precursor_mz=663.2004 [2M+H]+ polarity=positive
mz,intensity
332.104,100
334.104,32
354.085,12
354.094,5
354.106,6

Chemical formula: C18H18ClNO3
MS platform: Bruker timsTOF Pro 2
Collision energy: 20 eV
Collision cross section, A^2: 241.8
